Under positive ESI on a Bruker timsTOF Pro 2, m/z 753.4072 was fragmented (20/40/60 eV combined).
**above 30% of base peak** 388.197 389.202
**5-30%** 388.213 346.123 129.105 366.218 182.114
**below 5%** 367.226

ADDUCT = [2M+Na]+
FORMULA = C22H27N3O2
